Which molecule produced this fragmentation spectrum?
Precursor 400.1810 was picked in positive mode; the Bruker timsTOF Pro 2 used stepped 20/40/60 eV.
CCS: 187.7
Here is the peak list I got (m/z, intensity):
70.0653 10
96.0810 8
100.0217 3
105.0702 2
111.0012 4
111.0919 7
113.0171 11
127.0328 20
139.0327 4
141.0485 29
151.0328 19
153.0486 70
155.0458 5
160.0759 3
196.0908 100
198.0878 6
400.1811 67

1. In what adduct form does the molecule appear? [M+H]+
2. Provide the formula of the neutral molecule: C20H25N5O2S
3. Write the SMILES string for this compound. Cc1cc(C)cc(OCc2noc(CN3CCCN(c4nccs4)CC3)n2)c1
